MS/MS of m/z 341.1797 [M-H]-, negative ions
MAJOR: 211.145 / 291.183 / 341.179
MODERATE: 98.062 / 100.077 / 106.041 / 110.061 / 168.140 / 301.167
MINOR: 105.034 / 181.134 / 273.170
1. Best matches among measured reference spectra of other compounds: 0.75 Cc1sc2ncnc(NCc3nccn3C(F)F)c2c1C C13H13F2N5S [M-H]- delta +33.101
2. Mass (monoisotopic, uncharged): 342.1867
3. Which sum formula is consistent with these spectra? C16H24F2N4O2
4. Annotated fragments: 301.167 C16H21N4O2-; 291.183 C15H23N4O2-; 211.145 C11H19N2O2-; 168.140 C10H18NO-; 110.061 C6H8NO-; 106.041 C5H4N3-; 100.077 C5H10NO-; 98.062 C5H8NO-
5. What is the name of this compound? N-{[1-(difluoromethyl)-1H-imidazol-2-yl]methyl}-1-(2,2-dimethylpropanoyl)piperidine-3-carboxamide
6. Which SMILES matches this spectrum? CC(C)(C)C(=O)N1CCCC(C(=O)NCc2nccn2C(F)F)C1
7. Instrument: Bruker timsTOF Pro 2
8. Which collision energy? 20/40/60 eV combined
9. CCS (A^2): 181.0
